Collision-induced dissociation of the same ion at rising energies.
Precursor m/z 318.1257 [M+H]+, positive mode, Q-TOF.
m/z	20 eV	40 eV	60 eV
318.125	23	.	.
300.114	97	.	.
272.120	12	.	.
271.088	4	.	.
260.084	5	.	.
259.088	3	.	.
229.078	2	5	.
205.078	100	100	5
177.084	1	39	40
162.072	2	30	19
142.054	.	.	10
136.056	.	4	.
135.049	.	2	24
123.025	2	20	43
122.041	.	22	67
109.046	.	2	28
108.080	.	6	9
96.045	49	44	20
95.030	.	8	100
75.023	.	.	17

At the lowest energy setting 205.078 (C11H10FN2O+) is the base peak; at the highest, 95.030 (C6H4F+) is.
Q: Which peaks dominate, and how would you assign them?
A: 300.114 C16H15FN3O2+; 272.120 C15H15FN3O+; 205.078 C11H10FN2O+; 177.084 C10H10FN2+; 109.046 C7H6F+; 95.030 C6H4F+; 75.023 C6H3+
Q: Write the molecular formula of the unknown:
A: C16H16FN3O3
Q: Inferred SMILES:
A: C=CC(O)C(=O)N1CC(C)(c2nnc(-c3cccc(F)c3)o2)C1
